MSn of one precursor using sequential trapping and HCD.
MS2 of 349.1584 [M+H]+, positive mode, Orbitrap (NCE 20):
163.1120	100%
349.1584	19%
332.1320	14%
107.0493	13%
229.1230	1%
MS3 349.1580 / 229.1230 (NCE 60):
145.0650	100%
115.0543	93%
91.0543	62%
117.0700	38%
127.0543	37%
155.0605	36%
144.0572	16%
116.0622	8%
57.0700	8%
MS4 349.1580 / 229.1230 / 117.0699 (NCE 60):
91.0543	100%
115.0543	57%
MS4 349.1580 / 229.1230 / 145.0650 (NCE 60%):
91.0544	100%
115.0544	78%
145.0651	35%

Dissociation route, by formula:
C18H25N2O3S+, minus C3H8N2OS gives C15H17O2+, minus C6H8O2 gives C9H9+
C18H25N2O3S+, minus C3H8N2OS gives C15H17O2+, minus C5H8O gives C10H9O+
formula: C18H24N2O3S
smiles: CCCCOc1ccc(CCC=C2SC(=O)N(CCN)C2=O)cc1
